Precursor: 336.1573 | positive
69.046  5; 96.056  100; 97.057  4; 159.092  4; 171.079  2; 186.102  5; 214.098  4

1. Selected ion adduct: [M+H]+
2. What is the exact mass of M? 335.1495
3. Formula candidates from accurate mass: C17H17N7O (+1.7 ppm), C16H21F4NO2 (-2.4 ppm), C15H27Cl2N3O (-9.2 ppm); 46 CHNOPSFCl formulas within 10 ppm
4. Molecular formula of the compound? C17H17N7O
5. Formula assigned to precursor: C17H18N7O+
6. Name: 1-(3,5-dimethylphenyl)-5-[(2-methyl-2H-1,2,3-triazol-4-yl)methyl]-1H,4H,5H-pyrazolo[3,4-d]pyrimidin-4-one
7. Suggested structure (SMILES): c1(=O)c2cnn(-c3cc(C)cc(C)c3)c2ncn1Cc1cnn(C)n1
8. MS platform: Bruker timsTOF Pro 2
9. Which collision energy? 60 eV
10. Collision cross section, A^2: 184.6
